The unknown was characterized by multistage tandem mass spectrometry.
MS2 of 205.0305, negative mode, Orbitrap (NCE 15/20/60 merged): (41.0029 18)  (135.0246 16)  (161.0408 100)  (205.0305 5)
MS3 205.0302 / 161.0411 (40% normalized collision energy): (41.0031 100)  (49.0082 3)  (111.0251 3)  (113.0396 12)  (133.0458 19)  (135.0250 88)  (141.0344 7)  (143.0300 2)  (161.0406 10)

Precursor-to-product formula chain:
C11H6FO3-, minus CO2 gives C10H6FO-
Q: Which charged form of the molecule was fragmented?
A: [M-H]-
Q: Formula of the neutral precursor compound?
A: C11H7FO3
Q: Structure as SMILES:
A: o1ccc(-c2ccc(F)cc2)c1C(=O)O
